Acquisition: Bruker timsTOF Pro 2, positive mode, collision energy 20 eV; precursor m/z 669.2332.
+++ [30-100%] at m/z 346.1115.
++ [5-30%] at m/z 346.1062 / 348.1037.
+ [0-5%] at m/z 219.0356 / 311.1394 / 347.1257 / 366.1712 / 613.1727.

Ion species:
[2M+Na]+
Monoisotopic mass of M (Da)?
323.1205
Proposed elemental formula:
C17H17N5S
